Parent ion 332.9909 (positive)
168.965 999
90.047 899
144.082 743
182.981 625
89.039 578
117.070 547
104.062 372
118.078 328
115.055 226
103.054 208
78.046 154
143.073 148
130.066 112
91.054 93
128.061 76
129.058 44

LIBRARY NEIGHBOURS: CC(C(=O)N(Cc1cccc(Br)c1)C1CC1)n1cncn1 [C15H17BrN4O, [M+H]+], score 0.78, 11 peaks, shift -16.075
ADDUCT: [M+H]+
FORMULA: C11H13BrN2O3S
FRAGMENTS: 168.965 C7H6Br+, 91.054 C7H7+, 90.047 C7H6+, 89.039 C7H5+
SMILES: Cc1cc(Br)ccc1S(=O)(=O)NC1(C(N)=O)CC1
INSTRUMENT: Bruker timsTOF Pro 2
COLLISION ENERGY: 60 eV
CCS: 190.1
